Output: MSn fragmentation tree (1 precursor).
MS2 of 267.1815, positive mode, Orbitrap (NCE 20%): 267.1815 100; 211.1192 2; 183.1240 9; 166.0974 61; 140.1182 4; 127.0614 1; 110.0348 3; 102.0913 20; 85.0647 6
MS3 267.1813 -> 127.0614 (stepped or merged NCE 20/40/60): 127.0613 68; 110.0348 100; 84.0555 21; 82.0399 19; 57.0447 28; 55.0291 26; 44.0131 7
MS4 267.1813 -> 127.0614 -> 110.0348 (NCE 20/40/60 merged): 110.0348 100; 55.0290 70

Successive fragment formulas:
C13H23N4O2+ -(C9H16O)-> C4H7N4O+ -(H3N)-> C4H4N3O+
How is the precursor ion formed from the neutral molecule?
[M+H]+
Which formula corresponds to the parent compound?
C13H22N4O2
Q: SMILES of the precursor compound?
CC(C)Cn1cc(NC(=O)NC2(C)CCOC2)cn1
